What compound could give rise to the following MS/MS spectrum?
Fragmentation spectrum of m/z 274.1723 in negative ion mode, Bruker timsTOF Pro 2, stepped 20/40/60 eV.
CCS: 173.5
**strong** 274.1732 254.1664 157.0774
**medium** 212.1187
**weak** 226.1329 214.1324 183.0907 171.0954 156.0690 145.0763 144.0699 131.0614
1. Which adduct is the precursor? [M-H]-
2. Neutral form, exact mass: 275.1798
3. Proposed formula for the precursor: C16H21FN3-
4. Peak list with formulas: 254.1664 C16H20N3-, 212.1187 C13H14N3-, 157.0774 C10H9N2-, 156.0690 C10H8N2-, 145.0763 C9H9N2-, 144.0699 C9H8N2-, 131.0614 C8H7N2-
5. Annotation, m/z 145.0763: C9H9N2-
6. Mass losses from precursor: FH (hydrogen fluoride) to 254.1664
7. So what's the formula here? C16H22FN3
8. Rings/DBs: 7
9. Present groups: tertiary amine, benzene ring, piperidine, imidazole
10. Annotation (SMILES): Cc1ccc2[nH]c(C3CCCN(CCCF)C3)nc2c1
